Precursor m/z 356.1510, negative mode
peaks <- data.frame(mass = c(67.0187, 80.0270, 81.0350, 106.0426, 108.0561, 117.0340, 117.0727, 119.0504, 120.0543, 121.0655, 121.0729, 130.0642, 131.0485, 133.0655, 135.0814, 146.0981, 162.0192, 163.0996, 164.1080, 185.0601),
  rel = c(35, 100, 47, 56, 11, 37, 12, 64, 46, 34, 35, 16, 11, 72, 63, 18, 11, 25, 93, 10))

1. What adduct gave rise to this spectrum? [M-H]-
2. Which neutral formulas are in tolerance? C17H24FNO6 (-1.4 ppm), C20H23NO5 (+1.8 ppm), C11H22F3N7OS (+6.8 ppm), C14H28ClNO7 (+8.0 ppm); 58 CHNOPSFCl formulas within 10 ppm
3. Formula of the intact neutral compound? C20H23NO5
4. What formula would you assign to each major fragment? 164.1080 C10H14NO-, 133.0655 C9H9O-, 80.0270 C5H4O-
5. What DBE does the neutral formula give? 10
6. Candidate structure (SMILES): C(c1occc1C(=O)O)C1CCN(C(=O)C(OC)c2ccccc2)CC1
7. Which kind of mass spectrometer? Bruker timsTOF Pro 2
8. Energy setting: 60 eV
9. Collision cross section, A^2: 187.9
